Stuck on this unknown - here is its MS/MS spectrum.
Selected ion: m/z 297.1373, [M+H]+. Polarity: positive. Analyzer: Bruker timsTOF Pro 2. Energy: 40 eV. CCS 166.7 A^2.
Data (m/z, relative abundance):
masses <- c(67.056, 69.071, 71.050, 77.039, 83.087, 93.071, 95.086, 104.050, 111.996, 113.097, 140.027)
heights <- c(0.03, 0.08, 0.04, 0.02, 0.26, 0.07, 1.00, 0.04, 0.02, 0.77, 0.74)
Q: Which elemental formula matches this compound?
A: C15H21ClN2O2
Q: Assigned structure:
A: CCC1(C(=O)NC(C)c2ccc(Cl)cn2)CCOCC1
Q: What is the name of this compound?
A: N-[(1S)-1-(5-chloropyridin-2-yl)ethyl]-4-ethyloxane-4-carboxamide
